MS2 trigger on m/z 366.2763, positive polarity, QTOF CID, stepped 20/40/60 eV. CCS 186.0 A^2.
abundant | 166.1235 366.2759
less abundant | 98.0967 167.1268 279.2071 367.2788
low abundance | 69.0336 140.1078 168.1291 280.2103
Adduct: [M+H]+
Candidate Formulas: C19H40ClNO3 (-1.8 ppm), C20H35N3O3 (+3.2 ppm), C14H36N7O2P (+6.1 ppm), C17H37ClFN5 (-8.6 ppm); 17 CHNOPSFCl formulas within 10 ppm
Formula: C20H35N3O3
Fragments: 279.2071 C16H27N2O2+; 166.1235 C10H16NO+; 98.0967 C6H12N+
Groups: amide; tertiary amine; piperidine; morpholine
Smiles: CC(CC(=O)N1CCCCC1CN1CCOCC1)NC(=O)C1CCCC1
